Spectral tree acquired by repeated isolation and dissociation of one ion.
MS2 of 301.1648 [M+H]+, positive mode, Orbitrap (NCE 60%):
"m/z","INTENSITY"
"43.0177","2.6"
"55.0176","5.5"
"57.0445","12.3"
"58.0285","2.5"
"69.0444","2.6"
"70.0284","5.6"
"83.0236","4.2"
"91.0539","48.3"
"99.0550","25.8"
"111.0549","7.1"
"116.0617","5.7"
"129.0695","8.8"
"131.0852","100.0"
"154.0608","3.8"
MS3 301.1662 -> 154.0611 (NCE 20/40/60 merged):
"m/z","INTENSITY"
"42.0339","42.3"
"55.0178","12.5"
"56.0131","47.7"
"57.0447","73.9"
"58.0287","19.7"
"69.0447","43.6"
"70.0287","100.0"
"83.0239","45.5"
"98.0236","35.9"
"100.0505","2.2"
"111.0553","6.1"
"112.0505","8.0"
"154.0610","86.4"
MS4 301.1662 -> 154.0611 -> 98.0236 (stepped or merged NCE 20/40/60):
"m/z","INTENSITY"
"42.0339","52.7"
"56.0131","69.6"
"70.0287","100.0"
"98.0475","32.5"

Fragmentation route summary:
C16H21N4O2+ -(C10H13N)-> C6H8N3O2+ -(C2H4N2)-> C4H4NO2+
formula	C16H20N4O2
smiles	Cc1noc(CCNC(=O)NC2CCCc3ccccc32)n1
